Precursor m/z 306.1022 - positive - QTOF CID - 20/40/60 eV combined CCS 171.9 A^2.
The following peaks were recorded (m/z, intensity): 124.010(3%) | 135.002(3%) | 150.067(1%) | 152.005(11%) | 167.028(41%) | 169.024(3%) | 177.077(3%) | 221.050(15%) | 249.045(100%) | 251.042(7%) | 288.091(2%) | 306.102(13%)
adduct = [M+H]+
formula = C13H15N5O2S
smiles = S(CC(=O)NC1CC1)c1nncn1-c1ccc(OC)nc1
